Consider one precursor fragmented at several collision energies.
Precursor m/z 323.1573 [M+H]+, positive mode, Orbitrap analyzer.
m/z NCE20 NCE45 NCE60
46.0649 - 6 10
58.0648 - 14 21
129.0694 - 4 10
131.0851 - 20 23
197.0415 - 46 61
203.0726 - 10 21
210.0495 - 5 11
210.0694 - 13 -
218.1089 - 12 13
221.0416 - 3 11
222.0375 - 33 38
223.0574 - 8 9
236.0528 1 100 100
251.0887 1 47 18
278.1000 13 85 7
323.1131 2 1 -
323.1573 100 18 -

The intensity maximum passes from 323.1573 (C20H23N2S+) at low energy to 236.0528 (C15H10NS+) at high energy.
FRAGMENTS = 278.1000 C18H16NS+; 251.0887 C17H15S+; 236.0528 C15H10NS+; 222.0375 C14H8NS+; 221.0416 C15H9S+; 218.1089 C17H14+; 210.0495 C14H10S+; 203.0726 C15H9N+
FORMULA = C20H22N2S
SMILES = CN(C)CCCC1c2ccccc2Sc2ccccc2C1C#N
